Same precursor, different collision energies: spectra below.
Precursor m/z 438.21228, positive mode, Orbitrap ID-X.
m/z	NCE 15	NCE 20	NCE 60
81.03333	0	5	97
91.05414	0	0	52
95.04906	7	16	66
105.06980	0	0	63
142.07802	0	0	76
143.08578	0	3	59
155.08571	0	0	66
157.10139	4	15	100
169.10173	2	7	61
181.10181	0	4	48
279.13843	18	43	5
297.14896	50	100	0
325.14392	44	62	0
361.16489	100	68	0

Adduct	[M+NH4]+
Fragments	361.16489 C20H25O6+; 325.14392 C20H21O4+; 297.14896 C19H21O3+; 279.13843 C19H19O2+; 143.08578 C11H11+; 142.07802 C11H10+; 105.06980 C8H9+; 95.04906 C6H7O+
Formula	C22H28O8
Name	Teumarin
Smiles	CC(=O)OCC12C(O)CC(C)C3(CC(c4ccoc4)OC3=O)C1CC(O)CC21CO1
Main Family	Lamiaceae
